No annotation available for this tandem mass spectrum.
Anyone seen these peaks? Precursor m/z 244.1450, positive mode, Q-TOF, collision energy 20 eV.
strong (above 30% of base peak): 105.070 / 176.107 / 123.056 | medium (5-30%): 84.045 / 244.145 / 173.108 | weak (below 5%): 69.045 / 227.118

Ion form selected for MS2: [M+H]+. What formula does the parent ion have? C14H18N3O+. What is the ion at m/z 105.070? C8H9+. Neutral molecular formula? C14H17N3O. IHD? 8. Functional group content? amide, benzene ring, pyrazole. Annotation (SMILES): Cc1cccc(CNC(=O)CCn2cccn2)c1.
